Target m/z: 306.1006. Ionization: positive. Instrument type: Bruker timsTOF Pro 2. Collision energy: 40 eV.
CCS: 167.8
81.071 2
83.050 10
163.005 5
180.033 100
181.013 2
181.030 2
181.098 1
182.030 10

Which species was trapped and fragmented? [M+H]+
Neutral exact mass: 305.0931
Deduce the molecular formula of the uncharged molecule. C15H16ClN3O2
Groups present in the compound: amide; pyridine; aryl chloride
SMILES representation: O=C(CCC1CCOC1)Nc1ccc2cc(Cl)cnc2n1
